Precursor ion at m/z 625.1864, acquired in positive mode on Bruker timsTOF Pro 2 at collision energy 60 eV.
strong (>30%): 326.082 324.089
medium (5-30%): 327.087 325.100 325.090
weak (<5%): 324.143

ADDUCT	[2M+Na]+
FORMULA	C16H16ClN3O
